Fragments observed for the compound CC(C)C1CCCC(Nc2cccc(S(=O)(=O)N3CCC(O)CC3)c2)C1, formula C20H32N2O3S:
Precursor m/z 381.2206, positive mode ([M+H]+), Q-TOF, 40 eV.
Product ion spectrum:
(69.070, 3) [C5H9+] (82.066, 5) [C5H8N+] (83.086, 13) [C6H11+] (84.081, 7) [C5H10N+] (92.050, 90) [C6H6N+] (106.065, 6) [C7H8N+] (156.012, 100) [C6H6NO2S+] (185.039, 67) (216.175, 2) [C15H22N+] (239.086, 28)
CCS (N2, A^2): 200.5
